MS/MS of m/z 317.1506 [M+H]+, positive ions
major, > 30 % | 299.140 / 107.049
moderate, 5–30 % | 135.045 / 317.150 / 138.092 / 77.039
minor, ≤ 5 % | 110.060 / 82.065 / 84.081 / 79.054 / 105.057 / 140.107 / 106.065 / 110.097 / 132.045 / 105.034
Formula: C17H20N2O4
Groups: carboxylic acid, amide, benzene ring
Smiles: c1cc(C(=O)O)ccc1CNC(=O)Cc1c(CC)noc1CC
Instrument: Bruker timsTOF Pro 2
Collision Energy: 20/40/60 eV combined
Ccs: 176.9
